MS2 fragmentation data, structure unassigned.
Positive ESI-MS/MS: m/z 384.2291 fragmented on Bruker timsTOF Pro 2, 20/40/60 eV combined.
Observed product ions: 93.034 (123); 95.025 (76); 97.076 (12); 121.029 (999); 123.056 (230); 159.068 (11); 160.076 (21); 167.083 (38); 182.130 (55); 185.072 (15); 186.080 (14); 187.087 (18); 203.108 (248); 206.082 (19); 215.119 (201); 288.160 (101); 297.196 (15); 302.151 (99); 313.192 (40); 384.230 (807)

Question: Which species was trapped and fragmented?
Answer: [M+H]+
Question: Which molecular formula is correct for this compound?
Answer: C22H29N3O3
Question: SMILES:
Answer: CCn1cc(C2CN(C(=O)c3ccc(OC4CCCCC4)cc3)CCO2)cn1
Question: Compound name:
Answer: 4-[4-(cyclohexyloxy)benzoyl]-2-(1-ethyl-1H-pyrazol-4-yl)morpholine
